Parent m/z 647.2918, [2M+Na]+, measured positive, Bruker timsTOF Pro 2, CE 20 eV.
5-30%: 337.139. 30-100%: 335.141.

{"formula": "C15H24N2O3S"}
